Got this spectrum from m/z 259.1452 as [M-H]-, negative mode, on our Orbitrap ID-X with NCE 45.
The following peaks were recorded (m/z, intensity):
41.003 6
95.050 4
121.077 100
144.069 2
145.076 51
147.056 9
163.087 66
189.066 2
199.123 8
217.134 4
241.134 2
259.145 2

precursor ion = C15H19N2O2-
fragments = 217.134 C13H17N2O-, 199.123 C13H15N2-, 163.087 C9H11N2O-, 147.056 C8H7N2O-, 145.076 C9H9N2-, 121.077 C7H9N2-, 95.050 C6H7O-, 41.003 C2HO-
formula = C15H20N2O2
rdbe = 7
smiles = CC(=O)Nc1cccc(NC(=O)C2CC2(C)C)c1C
